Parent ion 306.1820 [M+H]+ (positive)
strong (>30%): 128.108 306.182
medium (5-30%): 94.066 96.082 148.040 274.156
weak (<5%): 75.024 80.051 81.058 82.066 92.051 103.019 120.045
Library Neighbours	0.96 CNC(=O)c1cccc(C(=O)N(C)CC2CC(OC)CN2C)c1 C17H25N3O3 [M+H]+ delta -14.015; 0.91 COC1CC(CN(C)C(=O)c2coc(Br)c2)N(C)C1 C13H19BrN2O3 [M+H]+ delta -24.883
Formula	C16H23N3O3
Smiles	COC1CC(CN(C)C(=O)c2cccc(C(N)=O)c2)N(C)C1
Instrument	Bruker timsTOF Pro 2
Collision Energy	stepped 20/40/60 eV
Ccs	171.3
